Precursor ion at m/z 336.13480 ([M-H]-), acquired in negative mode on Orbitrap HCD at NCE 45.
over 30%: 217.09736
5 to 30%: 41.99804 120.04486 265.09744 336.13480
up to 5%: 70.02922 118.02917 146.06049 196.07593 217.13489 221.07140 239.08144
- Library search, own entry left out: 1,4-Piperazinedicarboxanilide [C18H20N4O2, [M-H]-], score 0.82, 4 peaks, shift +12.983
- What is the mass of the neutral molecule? 337.1426
- Give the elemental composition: C19H19N3O3
- What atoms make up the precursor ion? C19H18N3O3-
- Compound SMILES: O=C1CCN(C(=O)c2ccc(C(=O)Nc3ccccc3)cc2)CCN1
